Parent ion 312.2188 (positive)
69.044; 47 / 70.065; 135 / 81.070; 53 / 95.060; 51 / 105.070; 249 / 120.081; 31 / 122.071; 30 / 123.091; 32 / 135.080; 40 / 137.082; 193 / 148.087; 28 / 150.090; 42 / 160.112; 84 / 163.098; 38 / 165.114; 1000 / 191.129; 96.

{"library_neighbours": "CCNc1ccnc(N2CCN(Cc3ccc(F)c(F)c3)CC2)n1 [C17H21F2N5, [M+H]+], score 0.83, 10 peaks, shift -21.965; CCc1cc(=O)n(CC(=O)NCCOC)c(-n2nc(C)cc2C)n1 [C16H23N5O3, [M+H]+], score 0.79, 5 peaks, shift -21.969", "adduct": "[M+H]+", "candidate_formulas": "C18H25N5 (+1.7 ppm), C15H26FN5O (-2.0 ppm), C10H29N7O2S (+3.8 ppm), C17H30ClN3 (-4.2 ppm); 5 CHNOPSFCl formulas within 5 ppm", "formula": "C18H25N5", "precursor_ion": "C18H26N5+", "name": "N-ethyl-2-[4-(2-phenylethyl)piperazin-1-yl]pyrimidin-4-amine", "smiles": "CCNc1ccnc(N2CCN(CCc3ccccc3)CC2)n1", "instrument": "Orbitrap ID-X", "collision_energy": "60% (normalized)"}
